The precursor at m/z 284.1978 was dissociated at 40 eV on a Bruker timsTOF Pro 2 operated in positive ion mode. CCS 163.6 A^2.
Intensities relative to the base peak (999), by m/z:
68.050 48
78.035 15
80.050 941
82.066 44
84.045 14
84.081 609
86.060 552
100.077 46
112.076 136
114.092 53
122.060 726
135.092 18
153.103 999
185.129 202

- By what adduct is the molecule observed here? [M+H]+
- Mass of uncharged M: 283.1896
- What's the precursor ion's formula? C14H26N3O3+
- How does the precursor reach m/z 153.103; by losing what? C6H13NO2
- Determine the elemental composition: C14H25N3O3
- Hydrogen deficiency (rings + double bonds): 4
- Detected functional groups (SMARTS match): amide, methoxy, tertiary amine, pyrrolidine
- Putative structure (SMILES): CNC(=O)CCN1CC(OC)CC1C(=O)N1CCCC1
